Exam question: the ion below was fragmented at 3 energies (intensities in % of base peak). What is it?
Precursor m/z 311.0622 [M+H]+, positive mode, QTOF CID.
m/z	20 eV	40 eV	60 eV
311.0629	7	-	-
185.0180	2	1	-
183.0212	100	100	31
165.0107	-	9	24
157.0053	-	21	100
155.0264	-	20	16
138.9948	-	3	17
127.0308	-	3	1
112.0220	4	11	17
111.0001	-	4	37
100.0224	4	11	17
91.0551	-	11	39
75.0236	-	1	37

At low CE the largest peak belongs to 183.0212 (C9H8ClO2+); by high CE, 157.0053 (C7H6ClO2+) is largest.
fragments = 183.0212 C9H8ClO2+, 165.0107 C9H6ClO+, 157.0053 C7H6ClO2+, 155.0264 C8H8ClO+, 138.9948 C7H4ClO+, 112.0220 C5H6NS+, 111.0001 C6H4Cl+, 100.0224 C4H6NS+
formula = C14H15ClN2O2S
smiles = Cc1ncsc1CNCc1cc(Cl)c2c(c1)OCCO2
